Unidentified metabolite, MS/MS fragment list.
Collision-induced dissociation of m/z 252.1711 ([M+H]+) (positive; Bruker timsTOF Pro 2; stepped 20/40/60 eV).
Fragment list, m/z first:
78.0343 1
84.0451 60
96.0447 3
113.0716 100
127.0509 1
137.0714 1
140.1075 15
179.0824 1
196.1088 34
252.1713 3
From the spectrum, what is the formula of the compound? C13H21N3O2
Which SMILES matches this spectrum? C(=O)(NC1CC(=O)N(C(C)(C)C)C1)N1CC(=C)C1
